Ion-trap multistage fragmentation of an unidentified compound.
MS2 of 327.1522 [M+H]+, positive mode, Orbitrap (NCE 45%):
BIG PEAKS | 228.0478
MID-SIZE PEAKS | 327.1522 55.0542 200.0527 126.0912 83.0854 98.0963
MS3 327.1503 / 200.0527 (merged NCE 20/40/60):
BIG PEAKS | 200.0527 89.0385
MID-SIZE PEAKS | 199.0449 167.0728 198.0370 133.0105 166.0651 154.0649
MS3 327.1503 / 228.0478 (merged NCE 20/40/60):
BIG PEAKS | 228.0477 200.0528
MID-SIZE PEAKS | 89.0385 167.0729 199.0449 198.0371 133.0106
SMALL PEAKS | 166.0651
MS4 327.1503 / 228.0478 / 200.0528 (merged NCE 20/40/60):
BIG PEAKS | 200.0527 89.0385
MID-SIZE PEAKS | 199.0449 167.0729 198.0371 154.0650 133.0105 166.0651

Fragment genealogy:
C19H23N2OS+, minus C7H13NO gives C12H10NS+
C19H23N2OS+, minus C6H13N gives C13H10NOS+, minus CO gives C12H10NS+
State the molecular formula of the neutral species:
C19H22N2OS
Proposed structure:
O=C(c1ccc(-c2csc(C3CC3)n2)cc1)N1CCCCCC1
Can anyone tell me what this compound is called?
1-[4-(2-CYCLOPROPYL-1,3-THIAZOL-4-YL)BENZOYL]AZEPANE
